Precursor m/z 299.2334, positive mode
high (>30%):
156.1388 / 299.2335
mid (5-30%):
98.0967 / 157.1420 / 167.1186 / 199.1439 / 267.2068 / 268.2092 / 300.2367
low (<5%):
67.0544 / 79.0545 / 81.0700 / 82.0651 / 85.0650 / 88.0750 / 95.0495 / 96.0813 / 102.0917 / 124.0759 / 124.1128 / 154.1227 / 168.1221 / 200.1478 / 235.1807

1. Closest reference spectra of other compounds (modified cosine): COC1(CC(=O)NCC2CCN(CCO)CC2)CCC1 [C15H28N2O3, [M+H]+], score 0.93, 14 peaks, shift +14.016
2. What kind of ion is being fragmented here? [M+H]+
3. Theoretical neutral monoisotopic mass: 298.2256
4. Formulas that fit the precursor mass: C16H30N2O3 (+1.6 ppm), C9H27FN8O2 (+6.8 ppm), C16H30F4 (-7.5 ppm), C14H29F3N2O (+9.8 ppm); 5 CHNOPSFCl formulas within 10 ppm
5. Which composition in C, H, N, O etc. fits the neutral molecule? C16H30N2O3
6. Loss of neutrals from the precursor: CH4O (methanol) to 267.2068
7. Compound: 2-(1-methoxycyclobutyl)-N-{[1-(2-methoxyethyl)piperidin-4-yl]methyl}acetamide
8. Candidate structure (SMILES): COCCN1CCC(CNC(=O)CC2(OC)CCC2)CC1
9. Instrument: Bruker timsTOF Pro 2
10. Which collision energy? stepped 20/40/60 eV
11. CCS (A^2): 172.7
